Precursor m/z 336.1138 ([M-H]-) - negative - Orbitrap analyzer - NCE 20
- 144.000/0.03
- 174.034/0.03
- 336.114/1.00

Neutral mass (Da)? 337.1209
Best-fit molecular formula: C14H19N5O3S
What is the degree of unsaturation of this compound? 8
In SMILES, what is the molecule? C1CN(S(=O)(=O)c2cn[nH]c2C)CCN1c1cc(OC)ccn1
